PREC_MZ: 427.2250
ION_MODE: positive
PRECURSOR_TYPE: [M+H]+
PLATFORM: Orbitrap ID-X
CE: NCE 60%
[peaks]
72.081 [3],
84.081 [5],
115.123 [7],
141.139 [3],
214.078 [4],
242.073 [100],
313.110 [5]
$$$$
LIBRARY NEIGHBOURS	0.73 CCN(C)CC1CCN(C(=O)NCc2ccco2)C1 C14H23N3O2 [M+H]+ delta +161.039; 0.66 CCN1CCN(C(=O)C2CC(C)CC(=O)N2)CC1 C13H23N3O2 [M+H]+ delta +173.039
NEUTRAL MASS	426.2180
CANDIDATE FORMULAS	C22H27FN6O2 (-0.5 ppm), C24H31ClN4O (-2.1 ppm), C16H33Cl2FN8 (-2.8 ppm), C21H31F5O3 (-3.8 ppm); 54 CHNOPSFCl formulas within 5 ppm
FORMULA	C22H27FN6O2
FRAGMENTS	313.110 C16H14FN4O2+; 242.073 C13H9FN3O+; 214.078 C12H9FN3+; 141.139 C8H17N2+; 115.123 C6H15N2+; 84.081 C5H10N+
GROUPS	amide, tertiary amine, benzene ring, pyridine, piperazine, imidazole, aryl fluoride
SMILES	C(CN1CCN(CC)CC1)NC(=O)Cn1c(=O)n(-c2ccc(F)cc2)c2ncccc21
NAME	N-[2-(4-ETHYLPIPERAZIN-1-YL)ETHYL]-2-[3-(4-FLUOROPHENYL)-2-OXO-1H,2H,3H-IMIDAZO[4,5-B]PYRIDIN-1-YL]ACETAMIDE
